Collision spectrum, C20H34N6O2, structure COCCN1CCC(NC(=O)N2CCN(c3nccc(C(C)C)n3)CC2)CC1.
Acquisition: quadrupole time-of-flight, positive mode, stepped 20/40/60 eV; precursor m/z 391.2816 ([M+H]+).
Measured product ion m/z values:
110.097: 0.03 <C7H12N+>
142.124: 0.07 <C8H16NO+>
153.103: 0.35 <C8H13N2O+>
164.119: 0.07 <C9H14N3+>
185.129: 1.00 <C9H17N2O2+>
207.161: 0.14 <C11H19N4+>
391.282: 0.22 <C20H35N6O2+>
CCS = 206.3
